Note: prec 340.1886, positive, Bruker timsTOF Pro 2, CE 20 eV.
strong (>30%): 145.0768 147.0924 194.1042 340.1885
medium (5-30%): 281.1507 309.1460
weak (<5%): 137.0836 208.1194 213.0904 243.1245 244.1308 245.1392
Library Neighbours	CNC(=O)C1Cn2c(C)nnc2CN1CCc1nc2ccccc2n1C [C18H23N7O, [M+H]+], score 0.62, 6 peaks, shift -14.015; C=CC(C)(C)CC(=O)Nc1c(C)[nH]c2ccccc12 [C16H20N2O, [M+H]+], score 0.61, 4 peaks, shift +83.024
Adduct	[M+H]+
Candidate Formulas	C17H21N7O (+1.7 ppm), C14H27F2N3O2S (+6.2 ppm), C12H27FN5O3P (-6.6 ppm), C13H27ClFN5O2 (-7.1 ppm), C14H25N7OS (-8.3 ppm); 34 CHNOPSFCl formulas within 10 ppm
Formula	C17H21N7O
Precursor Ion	C17H22N7O+
Fragments	194.1042 C8H12N5O+, 147.0924 C9H11N2+, 145.0768 C9H9N2+
Groups	amide; tertiary amine; benzene ring; imidazole
Smiles	n12c(C)nnc1CN(Cc1nc3ccccc3n1C)C(C(=O)NC)C2
